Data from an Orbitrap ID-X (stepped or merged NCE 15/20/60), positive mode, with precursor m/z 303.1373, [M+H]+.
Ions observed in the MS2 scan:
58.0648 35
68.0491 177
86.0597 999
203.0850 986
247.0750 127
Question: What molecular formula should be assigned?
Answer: C13H22N2O4S
Question: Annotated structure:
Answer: CC(C)(C)OC(=O)N1CC(O)CC1C(=O)N1CCSC1
